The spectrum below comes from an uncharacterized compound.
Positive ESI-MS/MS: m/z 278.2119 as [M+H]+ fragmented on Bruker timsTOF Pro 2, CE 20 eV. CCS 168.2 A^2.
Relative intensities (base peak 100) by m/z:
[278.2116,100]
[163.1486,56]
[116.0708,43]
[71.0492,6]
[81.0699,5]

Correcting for [M+H]+, the parent compound comes out at 278.2119 - 1.0073 = 277.2046 Da.
Candidates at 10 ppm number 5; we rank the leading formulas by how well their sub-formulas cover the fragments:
C17H27NO2 +1.6 ppm, 100%
C10H24FN7O +7.2 ppm, 100%
C14H28FNO3 -2.5 ppm, 45%
Rather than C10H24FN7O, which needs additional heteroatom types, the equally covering C17H27NO2 is selected (+1.6 ppm, RDBE 5).
My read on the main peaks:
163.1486 C12H19+, loss of C5H9NO2
116.0708 C5H10NO2+, loss of C12H18
81.0699 C6H9+, loss of C11H19NO2
71.0492 C4H7O+, loss of C13H21NO
Candidate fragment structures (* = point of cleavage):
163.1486 *C(C)C12CC3CC(CC(C3)C1)C2
116.0708 *NC(=O)C1CCCO1
71.0492 *C1CCCO1
Formula C17H27NO2 - structure CC(NC(=O)C1CCCO1)C12CC3CC(CC(C3)C1)C2.
